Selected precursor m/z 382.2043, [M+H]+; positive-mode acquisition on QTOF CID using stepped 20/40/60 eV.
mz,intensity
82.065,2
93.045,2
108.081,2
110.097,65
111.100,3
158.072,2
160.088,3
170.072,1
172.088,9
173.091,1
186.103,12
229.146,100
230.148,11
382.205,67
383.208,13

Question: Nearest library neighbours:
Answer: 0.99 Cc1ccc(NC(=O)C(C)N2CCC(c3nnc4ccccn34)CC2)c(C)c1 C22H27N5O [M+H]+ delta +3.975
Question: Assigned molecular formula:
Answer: C21H24FN5O
Question: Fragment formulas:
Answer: 110.097 C7H12N+
Question: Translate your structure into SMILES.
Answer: Cc1ccc(NC(=O)C(C)N2CCC(c3nnc4ccccn34)CC2)cc1F
